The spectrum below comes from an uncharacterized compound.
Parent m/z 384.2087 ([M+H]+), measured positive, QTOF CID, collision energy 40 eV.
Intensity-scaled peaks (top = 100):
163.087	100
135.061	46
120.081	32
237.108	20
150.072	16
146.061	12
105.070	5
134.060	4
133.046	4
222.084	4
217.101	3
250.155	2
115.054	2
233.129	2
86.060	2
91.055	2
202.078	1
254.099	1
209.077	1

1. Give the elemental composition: C22H26FN3O2
2. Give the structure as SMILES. O=C(NCc1cccc(CN2CCOCC2)c1)NC1CCc2c(F)cccc21
